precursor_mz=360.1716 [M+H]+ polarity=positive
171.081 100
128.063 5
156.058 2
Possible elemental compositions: C22H21N3O2 (+2.6 ppm), C15H26FN5S2 (+8.2 ppm), C15H28ClF2NO4 (-8.8 ppm); 66 CHNOPSFCl formulas within 10 ppm
Elemental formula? C22H21N3O2
Functional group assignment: methoxy; tertiary amine; benzene ring; pyridine; pyrimidine
Annotated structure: COc1ccc2cc(CN(C)Cc3cc(=O)n4ccccc4n3)ccc2c1
Instrument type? Bruker timsTOF Pro 2
Collision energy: 40 eV
CCS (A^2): 185.8
